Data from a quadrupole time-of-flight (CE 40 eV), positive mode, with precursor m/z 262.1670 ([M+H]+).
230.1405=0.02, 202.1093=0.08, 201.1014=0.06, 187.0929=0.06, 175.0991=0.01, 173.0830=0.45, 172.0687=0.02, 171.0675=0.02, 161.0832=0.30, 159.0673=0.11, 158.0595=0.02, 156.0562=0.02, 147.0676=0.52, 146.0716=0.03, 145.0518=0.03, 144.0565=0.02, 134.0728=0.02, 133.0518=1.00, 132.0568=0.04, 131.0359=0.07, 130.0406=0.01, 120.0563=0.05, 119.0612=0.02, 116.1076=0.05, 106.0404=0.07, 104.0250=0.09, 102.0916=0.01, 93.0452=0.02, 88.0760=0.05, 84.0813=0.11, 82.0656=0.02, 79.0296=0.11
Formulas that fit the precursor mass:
C10H20FN5O2 (-1.5 ppm), C13H19N5O (+2.9 ppm), C12H24ClN3O (-4.1 ppm); 8 CHNOPSFCl formulas within 10 ppm
Formula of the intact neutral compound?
C13H19N5O
Annotated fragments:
173.0830 C9H9N4+; 161.0832 C8H9N4+; 159.0673 C8H7N4+; 147.0676 C7H7N4+; 133.0518 C6H5N4+; 104.0250 C5H2N3+; 84.0813 C5H10N+; 79.0296 C4H3N2+
Unsaturation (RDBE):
7
What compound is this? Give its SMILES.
COCCN1CCCN(c2nccnc2C#N)CC1
